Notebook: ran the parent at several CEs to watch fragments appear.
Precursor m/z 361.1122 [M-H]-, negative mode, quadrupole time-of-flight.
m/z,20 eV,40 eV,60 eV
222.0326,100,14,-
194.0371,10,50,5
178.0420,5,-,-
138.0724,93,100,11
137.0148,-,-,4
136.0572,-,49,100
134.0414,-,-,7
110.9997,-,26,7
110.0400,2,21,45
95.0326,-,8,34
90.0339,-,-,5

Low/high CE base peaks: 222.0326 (C11H9ClNO2-) / 136.0572 (C8H7FN-).
FORMULA	C19H20ClFN2O2
SMILES	c1cc(Cl)ccc1C(=O)NCCCC(=O)N(CC)c1ccc(F)cc1
